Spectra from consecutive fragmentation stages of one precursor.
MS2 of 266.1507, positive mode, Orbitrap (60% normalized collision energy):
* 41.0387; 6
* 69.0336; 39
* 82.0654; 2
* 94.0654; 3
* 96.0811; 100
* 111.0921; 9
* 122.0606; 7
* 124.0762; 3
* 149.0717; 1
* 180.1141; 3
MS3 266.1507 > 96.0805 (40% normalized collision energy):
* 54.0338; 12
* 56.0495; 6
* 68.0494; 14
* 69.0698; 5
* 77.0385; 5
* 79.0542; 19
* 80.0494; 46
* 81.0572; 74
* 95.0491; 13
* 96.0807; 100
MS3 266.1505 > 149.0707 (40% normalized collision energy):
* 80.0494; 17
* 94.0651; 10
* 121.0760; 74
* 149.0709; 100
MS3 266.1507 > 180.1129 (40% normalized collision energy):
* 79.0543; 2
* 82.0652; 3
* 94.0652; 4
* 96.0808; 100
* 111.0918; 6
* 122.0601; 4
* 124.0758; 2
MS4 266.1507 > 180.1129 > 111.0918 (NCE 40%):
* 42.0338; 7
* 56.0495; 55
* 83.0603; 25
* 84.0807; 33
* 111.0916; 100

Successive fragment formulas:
C13H20N3O3+ -(C7H10N2O3)-> C6H10N+
C13H20N3O3+ -(C5H11NO2)-> C8H9N2O+
C13H20N3O3+ -(C4H6O2)-> C9H14N3O+ -(C3H3NO)-> C6H11N2+
- Adduct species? [M+H]+
- What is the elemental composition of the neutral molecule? C13H19N3O3
- Molecular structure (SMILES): Cc1noc(CC2(O)CCCN(C(=O)C3CC3)C2)n1
